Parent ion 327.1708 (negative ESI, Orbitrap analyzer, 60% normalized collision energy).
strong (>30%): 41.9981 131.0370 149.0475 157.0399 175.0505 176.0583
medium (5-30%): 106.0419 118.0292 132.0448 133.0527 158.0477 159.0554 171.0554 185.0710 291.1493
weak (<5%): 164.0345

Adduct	[M-H]-
Candidate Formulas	C19H24N2O3 (-1.9 ppm), C12H21FN8O2 (+2.8 ppm), C13H30Cl2N4O (-4.8 ppm); 19 CHNOPSFCl formulas within 5 ppm
Formula	C19H24N2O3
Groups	amide, phenol, alcohol, secondary amine, benzene ring
Smiles	CC(CCc1ccccc1)NCC(O)c1ccc(O)c(C(N)=O)c1
Name	labetalol
